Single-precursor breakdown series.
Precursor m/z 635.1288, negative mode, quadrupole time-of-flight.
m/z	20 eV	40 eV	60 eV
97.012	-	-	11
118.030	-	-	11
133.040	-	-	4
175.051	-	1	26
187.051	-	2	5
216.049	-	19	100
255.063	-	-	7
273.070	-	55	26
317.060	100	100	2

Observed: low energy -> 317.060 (C15H13N2O4S-) base peak; high energy -> 216.049 (C12H10NOS-) base peak.
In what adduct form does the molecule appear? [2M-H]-
So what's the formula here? C15H14N2O4S
Candidate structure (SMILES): Cc1csc(C(=O)Nc2ccc(C(=O)NCC(=O)O)cc2)c1
